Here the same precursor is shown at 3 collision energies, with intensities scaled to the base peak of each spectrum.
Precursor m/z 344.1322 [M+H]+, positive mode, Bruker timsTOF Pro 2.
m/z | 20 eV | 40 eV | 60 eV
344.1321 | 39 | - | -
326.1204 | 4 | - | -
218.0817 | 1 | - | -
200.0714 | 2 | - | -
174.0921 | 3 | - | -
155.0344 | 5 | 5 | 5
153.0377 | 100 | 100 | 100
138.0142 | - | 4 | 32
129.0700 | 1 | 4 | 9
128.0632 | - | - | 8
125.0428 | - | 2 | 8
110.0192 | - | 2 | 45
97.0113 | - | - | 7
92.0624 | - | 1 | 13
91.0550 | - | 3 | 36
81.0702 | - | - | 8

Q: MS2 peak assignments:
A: 153.0377 C8H9OS+, 138.0142 C7H6OS+, 110.0192 C6H6S+, 92.0624 C7H8+, 91.0550 C7H7+
Q: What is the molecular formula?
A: C19H21NO3S
Q: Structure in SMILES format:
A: C1C(C(=O)O)C(c2ccccc2)CN1C(=O)c1cc(C)c(CC)s1
